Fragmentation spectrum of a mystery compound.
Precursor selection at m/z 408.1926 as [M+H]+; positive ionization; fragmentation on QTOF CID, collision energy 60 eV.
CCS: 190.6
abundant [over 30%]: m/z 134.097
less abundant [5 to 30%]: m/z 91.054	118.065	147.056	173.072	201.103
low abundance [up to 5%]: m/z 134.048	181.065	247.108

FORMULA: C23H25N3O4
SMILES: CN(C)C(=O)C(OC(=O)C1CCN(c2nc3ccccc3o2)CC1)c1ccccc1
NAME: (dimethylcarbamoyl)(phenyl)methyl 1-(1,3-benzoxazol-2-yl)piperidine-4-carboxylate
